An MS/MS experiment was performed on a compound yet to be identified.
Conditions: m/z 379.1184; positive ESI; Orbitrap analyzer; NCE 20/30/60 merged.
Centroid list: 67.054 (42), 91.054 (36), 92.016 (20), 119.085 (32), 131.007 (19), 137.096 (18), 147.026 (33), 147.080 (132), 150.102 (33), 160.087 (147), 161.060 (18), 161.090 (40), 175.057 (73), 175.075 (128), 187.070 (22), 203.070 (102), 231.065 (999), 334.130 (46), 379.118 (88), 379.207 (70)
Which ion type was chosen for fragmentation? [M+H]+. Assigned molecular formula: C22H18O6. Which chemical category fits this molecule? Pyranoflavonoids. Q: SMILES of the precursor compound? Cc1cc2oc(=O)c(C)c(C)c2c2c1C(=O)CC(c1ccc3c(c1)OCO3)O2.
